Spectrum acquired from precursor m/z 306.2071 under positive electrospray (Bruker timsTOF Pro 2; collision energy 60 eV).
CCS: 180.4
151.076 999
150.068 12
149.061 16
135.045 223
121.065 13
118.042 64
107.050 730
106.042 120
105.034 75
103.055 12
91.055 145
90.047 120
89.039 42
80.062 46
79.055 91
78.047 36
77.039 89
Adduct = [M+H]+
Neutral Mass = 305.1991
Formula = C18H27NO3
Diagnostic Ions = 107.050 = hydroxybenzyl, 91.055 = benzyl/tropylium, 77.039 = phenyl
Name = N-cycloheptyl-3-(3,4-dimethoxyphenyl)propanamide
Smiles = c1(OC)cc(CCC(=O)NC2CCCCCC2)ccc1OC
